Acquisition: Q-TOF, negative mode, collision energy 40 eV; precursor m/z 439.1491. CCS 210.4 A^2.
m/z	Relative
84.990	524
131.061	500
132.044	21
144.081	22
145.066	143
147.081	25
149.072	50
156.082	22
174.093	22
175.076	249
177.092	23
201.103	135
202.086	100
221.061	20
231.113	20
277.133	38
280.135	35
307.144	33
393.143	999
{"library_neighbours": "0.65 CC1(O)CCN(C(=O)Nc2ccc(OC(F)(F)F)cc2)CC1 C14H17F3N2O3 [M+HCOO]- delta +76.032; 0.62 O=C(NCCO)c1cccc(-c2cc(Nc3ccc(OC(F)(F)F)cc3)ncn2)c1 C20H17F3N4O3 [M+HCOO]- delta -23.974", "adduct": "[M+HCOO]-", "neutral_mass": "394.1504", "candidate_formulas": "C12H24Cl2N10O (-0.7 ppm), C20H21F3N2O3 (+1.2 ppm), C15H27F4O5P (-5.9 ppm), C15H28Cl2N6S (+9.1 ppm), C14H22N10S2 (+9.8 ppm); 136 CHNOPSFCl formulas within 10 ppm", "formula": "C20H21F3N2O3", "fragments": "393.143 C20H20F3N2O3-; 175.076 C11H11O2-; 145.066 C10H9O-; 131.061 C8H7N2-; 84.990 CF3O-", "smiles": "O=C(CCc1ccncc1)NC1(c2cccc(OC(F)(F)F)c2)CCOCC1"}
